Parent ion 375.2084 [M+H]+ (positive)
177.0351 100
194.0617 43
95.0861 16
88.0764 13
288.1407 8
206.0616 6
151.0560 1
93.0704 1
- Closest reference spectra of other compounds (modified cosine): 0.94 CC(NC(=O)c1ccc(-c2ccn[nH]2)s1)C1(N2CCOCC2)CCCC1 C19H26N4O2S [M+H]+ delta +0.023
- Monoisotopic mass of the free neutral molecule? 374.2006
- Identify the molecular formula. C21H27FN2O3
- Moieties: amide, tertiary amine, benzene ring, morpholine, furan, aryl fluoride
- Deduced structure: Cc1c(C(=O)NCC2(N3CCOCC3)CCCCC2)oc2c(F)cccc12
- Instrument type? Bruker timsTOF Pro 2
- Which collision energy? 40 eV
- CCS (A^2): 189.4
